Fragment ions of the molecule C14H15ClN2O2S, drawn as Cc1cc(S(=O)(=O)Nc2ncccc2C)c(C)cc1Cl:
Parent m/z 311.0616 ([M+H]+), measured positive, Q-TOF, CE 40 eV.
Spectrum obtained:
#1 80.0497[11] = C5H6N+
#2 81.0575[11]
#3 103.0545[13] = C8H7+
#4 107.0609[9] = C6H7N2+
#5 108.0686[100] = C6H8N2+
#6 139.0313[20] = C8H8Cl+
#7 210.1156[6]
CCS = 168.4
